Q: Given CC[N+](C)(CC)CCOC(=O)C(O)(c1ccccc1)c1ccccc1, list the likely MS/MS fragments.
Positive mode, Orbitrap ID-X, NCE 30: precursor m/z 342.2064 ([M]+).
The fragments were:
[45.0335,2] [C2H5O+]
[73.0283,100] [C3H5O2+]
[105.0334,13] [C7H5O+]
[132.1382,28] [C7H18NO+]
[183.0806,8] [C13H11O+]
[342.2065,7] [C21H28NO3+]
